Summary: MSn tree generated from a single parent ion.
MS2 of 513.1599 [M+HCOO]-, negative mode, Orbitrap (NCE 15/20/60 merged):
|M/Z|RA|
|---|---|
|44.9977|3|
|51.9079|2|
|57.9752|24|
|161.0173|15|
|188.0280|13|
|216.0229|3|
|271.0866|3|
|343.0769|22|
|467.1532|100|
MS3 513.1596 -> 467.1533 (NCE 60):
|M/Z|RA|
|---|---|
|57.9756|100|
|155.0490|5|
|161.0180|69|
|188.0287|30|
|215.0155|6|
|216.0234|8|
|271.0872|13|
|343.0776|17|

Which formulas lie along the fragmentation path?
C28H25N4O4S- -(CH2O2)-> C27H23N4O2S-
1. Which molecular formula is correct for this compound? C27H24N4O2S
2. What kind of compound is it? Naphthalenes / Naphthalenecarboxylic acids and derivatives
3. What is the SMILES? O=C(Nc1ccccc1-c1cn2c(CN3CCC(O)C3)csc2n1)c1ccc2ccccc2c1
